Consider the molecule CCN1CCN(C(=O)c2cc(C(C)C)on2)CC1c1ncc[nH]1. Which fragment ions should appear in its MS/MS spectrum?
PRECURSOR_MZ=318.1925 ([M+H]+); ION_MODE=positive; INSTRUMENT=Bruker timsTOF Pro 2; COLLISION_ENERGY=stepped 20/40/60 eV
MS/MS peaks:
+++ (over 30%): 250.1556 [C13H20N3O2+]
++ (5 to 30%): 69.0451 [C3H5N2+]; 97.0767 [C5H9N2+]; 111.0924 [C6H11N2+]; 112.1002 [C6H12N2+]; 178.0615 [C8H8N3O2+]; 180.1135 [C9H14N3O+]; 221.1159 [C11H15N3O2+]; 232.1450 [C13H18N3O+]; 318.1926 [C16H24N5O2+]
+ (up to 5%): 83.0607 [C4H7N2+]; 84.0811 [C5H10N+]; 150.0670 [C7H8N3O+]; 161.0715 [C9H9N2O+]; 179.1062; 203.1049
Collision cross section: 177.4
